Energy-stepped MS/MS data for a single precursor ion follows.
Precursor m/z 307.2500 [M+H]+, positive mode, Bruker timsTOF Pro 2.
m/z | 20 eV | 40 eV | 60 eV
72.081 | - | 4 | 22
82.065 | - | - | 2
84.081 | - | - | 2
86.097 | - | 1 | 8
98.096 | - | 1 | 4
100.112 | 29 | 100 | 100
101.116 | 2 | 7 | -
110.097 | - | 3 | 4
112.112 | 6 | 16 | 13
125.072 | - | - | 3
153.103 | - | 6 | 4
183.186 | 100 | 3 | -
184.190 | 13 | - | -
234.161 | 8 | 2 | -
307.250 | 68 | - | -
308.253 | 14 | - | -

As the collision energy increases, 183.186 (C11H23N2+) gives way to 100.112 (C6H14N+) as the dominant ion.
{"fragments": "183.186 C11H23N2+, 112.112 C7H14N+, 100.112 C6H14N+, 72.081 C4H10N+", "formula": "C17H30N4O", "smiles": "CCN(CC)CCN1CCCCC1c1nnc(C2CCC2)o1"}
